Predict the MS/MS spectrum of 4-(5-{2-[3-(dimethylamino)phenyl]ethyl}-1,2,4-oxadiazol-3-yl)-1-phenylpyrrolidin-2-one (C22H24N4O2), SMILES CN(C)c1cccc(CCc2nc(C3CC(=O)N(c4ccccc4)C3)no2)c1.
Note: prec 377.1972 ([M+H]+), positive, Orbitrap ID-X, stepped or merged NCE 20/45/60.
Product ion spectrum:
 m/z (Th)        RA     label
 377.1969     1.000 C22H25N4O2+
 134.0963     0.561   C9H12N+
 176.1070     0.294
 106.0649     0.194    C7H8N+
 148.1120     0.182  C10H14N+
 191.1177     0.156
 146.0964     0.139  C10H12N+
 133.0886     0.099   C9H11N+
 160.0754     0.097 C10H10NO+
 174.0913     0.089
 173.1073     0.083 C11H13N2+
 157.0760     0.075  C10H9N2+
 132.0808     0.073   C9H10N+
 199.1230     0.062 C13H15N2+
 202.0973     0.055 C11H12N3O+
 227.1178     0.055 C14H15N2O+
